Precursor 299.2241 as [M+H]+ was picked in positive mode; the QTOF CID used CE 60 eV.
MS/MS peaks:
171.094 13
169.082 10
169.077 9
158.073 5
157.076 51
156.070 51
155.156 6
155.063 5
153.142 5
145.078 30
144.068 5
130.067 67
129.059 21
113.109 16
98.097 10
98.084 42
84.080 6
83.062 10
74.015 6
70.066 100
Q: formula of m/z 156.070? C10H8N2+. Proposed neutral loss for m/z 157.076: C8H18N2. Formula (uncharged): C18H26N4. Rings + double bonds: 8. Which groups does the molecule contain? tertiary amine, aniline nitrogen, benzene ring, pyridine, piperazine. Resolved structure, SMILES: CC(CCN1CCN(C)CC1)Nc1ccnc2ccccc12.
